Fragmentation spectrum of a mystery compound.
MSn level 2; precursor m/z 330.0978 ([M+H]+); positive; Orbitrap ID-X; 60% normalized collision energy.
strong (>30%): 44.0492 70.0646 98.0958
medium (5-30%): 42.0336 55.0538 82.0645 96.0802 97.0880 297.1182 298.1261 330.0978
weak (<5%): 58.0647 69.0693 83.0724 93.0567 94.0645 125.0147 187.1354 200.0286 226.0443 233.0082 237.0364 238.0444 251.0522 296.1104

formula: C18H19NOS2
smiles: c12sccc1C(=O)c1ccc(C3CCN(C)CC3)cc1CS2
name: 7-(1-methyl-4-piperidinyl)thieno[2,3-c][2]benzothiepin-4(9H)-one
